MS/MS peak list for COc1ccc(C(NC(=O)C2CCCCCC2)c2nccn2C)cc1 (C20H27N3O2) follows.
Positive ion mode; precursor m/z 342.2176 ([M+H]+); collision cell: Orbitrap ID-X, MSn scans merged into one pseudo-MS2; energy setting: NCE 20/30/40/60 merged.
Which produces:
75.023 9 C6H3+
101.039 7 C8H5+
116.049 6 C8H6N+
119.049 11 C8H7O+
128.049 17 C9H6N+
129.045 11
132.068 9
155.060 72 C10H7N2+
156.068 30 C10H8N2+
157.076 75 C10H9N2+
158.084 18 C10H10N2+
169.076 6 C11H9N2+
170.084 100 C11H10N2+
185.071 19 C11H9N2O+
186.079 68 C11H10N2O+
201.102 75 C12H13N2O+
